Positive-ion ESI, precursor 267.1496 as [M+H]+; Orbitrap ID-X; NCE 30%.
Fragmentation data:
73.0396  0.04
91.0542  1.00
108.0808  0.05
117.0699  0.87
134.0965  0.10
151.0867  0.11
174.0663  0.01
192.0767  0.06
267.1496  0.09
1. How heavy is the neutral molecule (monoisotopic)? 266.1419
2. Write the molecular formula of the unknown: C17H18N2O
3. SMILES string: O=C(NCc1ccccc1)NC1Cc2ccccc2C1
